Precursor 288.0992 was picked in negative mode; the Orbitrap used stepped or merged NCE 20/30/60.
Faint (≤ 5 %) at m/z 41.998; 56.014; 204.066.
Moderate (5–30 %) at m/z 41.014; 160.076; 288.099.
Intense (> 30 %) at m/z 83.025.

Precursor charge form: [M-H]-. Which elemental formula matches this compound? C14H15N3O4. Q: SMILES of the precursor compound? CCC(NC(=O)c1cccc(C(=O)O)c1)c1noc(C)n1.
